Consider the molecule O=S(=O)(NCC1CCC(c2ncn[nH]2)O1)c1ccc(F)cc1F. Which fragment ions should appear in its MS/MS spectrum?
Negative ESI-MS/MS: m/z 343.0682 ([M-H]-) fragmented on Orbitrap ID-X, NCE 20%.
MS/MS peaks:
108.056; 4 C5H6N3- / 158.992; 6 C6H4FO2S- / 174.986; 6 / 176.982; 4 C6H3F2O2S- /
189.999; 3 / 191.993; 12 C6H4F2NO2S- / 206.972; 13 / 234.004; 12 C8H6F2NO3S- /
259.100; 9 / 323.062; 28 C13H12FN4O3S- / 325.058; 4 C13H11F2N4O2S- / 343.067; 100 C13H13F2N4O3S-
